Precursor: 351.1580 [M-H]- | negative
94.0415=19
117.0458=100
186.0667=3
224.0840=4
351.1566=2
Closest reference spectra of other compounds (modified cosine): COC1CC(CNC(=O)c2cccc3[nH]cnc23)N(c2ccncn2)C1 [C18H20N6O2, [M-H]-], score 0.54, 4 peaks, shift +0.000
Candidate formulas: C15H29FN2O2S2 (-0.5 ppm), C18H20N6O2 (+1.4 ppm), C13H21ClN10 (+3.9 ppm), C15H30ClN2O3P (-8.5 ppm); 59 CHNOPSFCl formulas within 10 ppm
Chemical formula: C18H20N6O2
Name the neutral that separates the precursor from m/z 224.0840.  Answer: C5H9N3O
Best-matching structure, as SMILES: c12ccccc1c(C(=O)NCC1CC(OC)CN1c1ccncn1)n[nH]2
Instrument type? Bruker timsTOF Pro 2
CE: 40 eV
CCS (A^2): 191.4
